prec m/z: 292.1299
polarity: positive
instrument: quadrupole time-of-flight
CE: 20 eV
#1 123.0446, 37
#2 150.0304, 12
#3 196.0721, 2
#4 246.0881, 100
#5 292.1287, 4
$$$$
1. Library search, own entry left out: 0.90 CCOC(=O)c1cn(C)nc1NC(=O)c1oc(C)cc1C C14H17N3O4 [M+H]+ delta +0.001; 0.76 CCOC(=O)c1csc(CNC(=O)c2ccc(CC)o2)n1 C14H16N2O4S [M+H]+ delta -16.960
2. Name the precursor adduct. [M+H]+
3. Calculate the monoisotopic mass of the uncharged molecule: 291.1219
4. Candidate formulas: C7H14F5N7 (-1.6 ppm), C14H17N3O4 (+2.5 ppm), C11H21ClF3NO2 (+4.6 ppm), C8H19F2N3O6 (-5.4 ppm); 25 CHNOPSFCl formulas within 10 ppm
5. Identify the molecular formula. C14H17N3O4
6. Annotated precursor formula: C14H18N3O4+
7. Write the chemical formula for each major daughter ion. 246.0881 C12H12N3O3+; 150.0304 C6H4N3O2+; 123.0446 C7H7O2+
8. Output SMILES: CCOC(=O)c1cn(C)nc1NC(=O)c1ccc(CC)o1
